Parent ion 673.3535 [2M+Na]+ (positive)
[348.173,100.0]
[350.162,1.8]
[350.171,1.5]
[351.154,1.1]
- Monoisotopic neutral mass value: 325.1824
- Which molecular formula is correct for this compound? C16H27N3O2S
- MS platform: Bruker timsTOF Pro 2
- CE: 20/40/60 eV combined
- Collision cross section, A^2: 259.6
